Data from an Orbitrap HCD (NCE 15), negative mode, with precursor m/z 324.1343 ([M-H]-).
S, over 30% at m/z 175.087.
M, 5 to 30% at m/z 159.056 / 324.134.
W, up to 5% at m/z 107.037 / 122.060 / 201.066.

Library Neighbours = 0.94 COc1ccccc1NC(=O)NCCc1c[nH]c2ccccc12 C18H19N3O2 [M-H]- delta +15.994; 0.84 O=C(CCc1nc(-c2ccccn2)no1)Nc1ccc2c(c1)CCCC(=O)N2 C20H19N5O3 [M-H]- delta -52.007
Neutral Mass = 325.1426
Candidate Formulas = C13H28ClN3S2 (+0.8 ppm), C11H16FN9O2 (+1.5 ppm), C18H19N3O3 (-3.3 ppm); 20 CHNOPSFCl formulas within 5 ppm
Formula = C18H19N3O3
Smiles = COc1ccc(NC(=O)Nc2ccc3c(c2)CCN3C(C)=O)cc1
